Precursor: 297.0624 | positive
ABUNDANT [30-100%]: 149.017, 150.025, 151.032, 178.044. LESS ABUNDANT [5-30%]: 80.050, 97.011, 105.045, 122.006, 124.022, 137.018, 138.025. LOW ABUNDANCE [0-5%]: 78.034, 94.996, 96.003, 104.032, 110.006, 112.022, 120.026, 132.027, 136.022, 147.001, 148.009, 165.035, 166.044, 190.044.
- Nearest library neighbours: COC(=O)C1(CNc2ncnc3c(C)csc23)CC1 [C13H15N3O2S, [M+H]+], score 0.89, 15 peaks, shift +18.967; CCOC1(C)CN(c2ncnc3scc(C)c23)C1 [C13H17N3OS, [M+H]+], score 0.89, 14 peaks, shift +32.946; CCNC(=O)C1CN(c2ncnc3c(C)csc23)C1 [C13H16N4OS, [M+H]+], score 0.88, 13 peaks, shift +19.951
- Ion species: [M+H]+
- Neutral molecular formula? C12H10F2N4OS
- Annotated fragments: 178.044 C8H8N3S+; 151.032 C7H7N2S+; 150.025 C7H6N2S+; 149.017 C7H5N2S+
- Tentative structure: Cc1csc2ncnc(NCc3cc(C(F)F)on3)c12
- Which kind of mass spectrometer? Bruker timsTOF Pro 2
- Collision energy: 60 eV
- Collision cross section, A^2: 165.7
